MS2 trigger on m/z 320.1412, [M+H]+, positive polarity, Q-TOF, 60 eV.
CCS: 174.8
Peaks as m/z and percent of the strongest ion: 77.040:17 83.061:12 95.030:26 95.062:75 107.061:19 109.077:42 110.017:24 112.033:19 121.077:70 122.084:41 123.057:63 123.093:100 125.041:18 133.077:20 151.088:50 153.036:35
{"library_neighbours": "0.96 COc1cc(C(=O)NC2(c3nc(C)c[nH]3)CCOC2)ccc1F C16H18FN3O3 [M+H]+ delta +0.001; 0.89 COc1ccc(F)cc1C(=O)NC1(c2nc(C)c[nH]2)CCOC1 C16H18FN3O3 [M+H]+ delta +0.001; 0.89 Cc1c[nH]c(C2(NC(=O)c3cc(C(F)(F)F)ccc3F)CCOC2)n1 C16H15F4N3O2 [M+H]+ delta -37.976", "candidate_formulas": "C16H18FN3O3 (+2.2 ppm), C15H23ClFNO3 (-3.5 ppm), C16H18F5N (-6.3 ppm); 45 CHNOPSFCl formulas within 10 ppm", "formula": "C16H18FN3O3", "smiles": "[nH]1cc(C)nc1C1(NC(=O)c2cccc(OC)c2F)CCOC1"}
